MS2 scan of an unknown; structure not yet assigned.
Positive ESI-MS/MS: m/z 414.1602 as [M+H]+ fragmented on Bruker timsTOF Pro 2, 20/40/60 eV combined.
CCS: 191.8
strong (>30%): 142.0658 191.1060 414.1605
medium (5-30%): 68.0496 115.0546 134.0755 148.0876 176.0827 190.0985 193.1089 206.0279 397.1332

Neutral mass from [M+H]+: 414.1602 - 1.0073 = 413.1529 Da.
formula_candidates=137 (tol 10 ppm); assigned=C20H23N5O3S; error=+1.8 ppm; rdbe=12
The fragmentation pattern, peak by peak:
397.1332 C20H21N4O3S+, loss of ammonia (H3N)
206.0279 C10H8NO2S+, loss of C10H16N4O
190.0985 C10H12N3O+, loss of C10H12N2O2S
176.0827 C9H10N3O+, loss of C11H14N2O2S
148.0876 C8H10N3+, loss of C12H14N2O3S
142.0658 C10H8N+, loss of C10H16N4O3S
68.0496 C4H6N+, loss of C16H18N4O3S
Answer: 1-methyl-3-{1-[(3-methylquinolin-8-yl)sulfonyl]piperidin-3-yl}-1H-pyrazole-4-carboxamide; C20H23N5O3S; Cc1cnc2c(S(=O)(=O)N3CCCC(c4nn(C)cc4C(N)=O)C3)cccc2c1
A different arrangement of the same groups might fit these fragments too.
